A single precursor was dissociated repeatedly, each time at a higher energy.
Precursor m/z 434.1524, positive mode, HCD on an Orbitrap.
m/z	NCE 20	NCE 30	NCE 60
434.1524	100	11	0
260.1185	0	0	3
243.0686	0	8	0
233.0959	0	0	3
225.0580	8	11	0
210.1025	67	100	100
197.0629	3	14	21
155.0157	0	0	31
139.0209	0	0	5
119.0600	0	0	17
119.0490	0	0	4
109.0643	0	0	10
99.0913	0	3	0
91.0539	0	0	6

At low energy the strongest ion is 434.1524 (C24H24N3O3S+), but at high energy 210.1025 (C13H12N3+) outgrows it.
- The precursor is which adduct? [M+H]+
- Peak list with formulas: 225.0580 C11H13O3S+; 210.1025 C13H12N3+; 197.0629 C10H13O2S+; 155.0157 C7H7O2S+; 119.0600 C7H7N2+
- Give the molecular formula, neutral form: C24H23N3O3S
- Structure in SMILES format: Cc1ccc(S(=O)(=O)CCCC(=O)Nc2ccccc2-c2nc3ccccc3[nH]2)cc1
